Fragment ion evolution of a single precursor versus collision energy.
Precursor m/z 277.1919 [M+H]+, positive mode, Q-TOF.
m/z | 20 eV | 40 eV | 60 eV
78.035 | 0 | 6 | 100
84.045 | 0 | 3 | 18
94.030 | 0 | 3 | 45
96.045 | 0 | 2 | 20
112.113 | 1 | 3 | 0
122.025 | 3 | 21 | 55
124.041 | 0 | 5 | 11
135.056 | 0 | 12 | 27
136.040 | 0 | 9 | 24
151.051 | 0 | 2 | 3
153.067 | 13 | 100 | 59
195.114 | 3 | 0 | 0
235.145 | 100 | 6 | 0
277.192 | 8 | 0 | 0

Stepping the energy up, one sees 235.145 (C13H19N2O2+) lose its lead to 78.035 (C5H4N+).
Question: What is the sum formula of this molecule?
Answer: C16H24N2O2
Question: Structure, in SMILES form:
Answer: CC1(C(C)N(C)C(=O)c2ccc(OC(C)C)nc2)CC1
